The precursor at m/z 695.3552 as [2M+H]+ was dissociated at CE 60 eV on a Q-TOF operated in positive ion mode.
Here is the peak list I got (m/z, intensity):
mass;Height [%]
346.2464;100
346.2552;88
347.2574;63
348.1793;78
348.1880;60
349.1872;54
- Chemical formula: C20H21N5O
- Note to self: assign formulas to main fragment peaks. 348.1793 C20H22N5O+
